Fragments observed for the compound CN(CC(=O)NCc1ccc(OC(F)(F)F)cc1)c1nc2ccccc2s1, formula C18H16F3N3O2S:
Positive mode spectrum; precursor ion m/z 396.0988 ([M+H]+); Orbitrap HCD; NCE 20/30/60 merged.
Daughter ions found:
{"data": [[136.0214, 21], [150.0371, 3], [175.0365, 8], [177.0480, 100], [205.0429, 77], [396.0988, 17]]}
